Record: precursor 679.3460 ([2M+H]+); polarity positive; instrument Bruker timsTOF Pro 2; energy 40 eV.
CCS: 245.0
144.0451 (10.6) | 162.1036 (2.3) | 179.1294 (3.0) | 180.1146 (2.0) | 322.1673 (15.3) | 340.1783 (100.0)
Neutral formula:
C18H21N5O2
Major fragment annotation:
340.1783 C18H22N5O2+, 322.1673 C18H20N5O+, 144.0451 C9H6NO+
In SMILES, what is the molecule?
Cn1cnnc1C1CC(O)C(CNC(=O)c2cccc3[nH]ccc23)C1
